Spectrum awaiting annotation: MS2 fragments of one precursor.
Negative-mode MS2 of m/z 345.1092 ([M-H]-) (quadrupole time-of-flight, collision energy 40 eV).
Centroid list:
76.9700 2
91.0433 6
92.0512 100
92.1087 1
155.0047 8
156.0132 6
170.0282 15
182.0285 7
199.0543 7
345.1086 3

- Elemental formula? C15H20F2N2O3S
- Output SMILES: O=C(NCCS(=O)(=O)Nc1ccccc1)C1CCC(F)(F)CC1
